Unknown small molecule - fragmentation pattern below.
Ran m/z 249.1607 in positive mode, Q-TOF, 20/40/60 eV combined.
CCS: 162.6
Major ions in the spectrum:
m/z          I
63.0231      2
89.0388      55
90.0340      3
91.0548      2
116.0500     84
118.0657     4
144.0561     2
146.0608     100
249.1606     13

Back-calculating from [M+H]+, 249.1607 - 1.0073 yields a neutral mass of 248.1534 Da.
Filtering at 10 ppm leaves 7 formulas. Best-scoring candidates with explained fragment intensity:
C7H20N8S +1.0 ppm, 0%
C12H25O3P -2.9 ppm, 0%
C13H25ClO2 -3.6 ppm, 0%
C14H20N2O2 +3.8 ppm, 99%
C9H21ClN6 +7.3 ppm, 0%
Annotation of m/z 116.0500 as C8H6N+ requires C14H20N2O2; C7H20N8S cannot supply it.
On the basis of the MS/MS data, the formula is C14H20N2O2 (+3.8 ppm; 6 rings and double bonds).
Reading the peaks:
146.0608 C9H8NO+, loss of C5H13NO
118.0657 C8H8N+, loss of C6H13NO2
116.0500 C8H6N+, loss of C6H15NO2
90.0340 C6H4N+, loss of C8H17NO2
89.0388 C7H5+, loss of C7H16N2O2
Cleavage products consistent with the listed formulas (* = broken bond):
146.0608 *Cc1ccc(C#N)cc1OC
118.0657 *Cc1ccc(C#N)cc1*
116.0500 *Cc1ccc(C#N)cc1*
Structure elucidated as COc1cc(C#N)ccc1CNC(CO)C(C)C; its formula is C14H20N2O2.
Note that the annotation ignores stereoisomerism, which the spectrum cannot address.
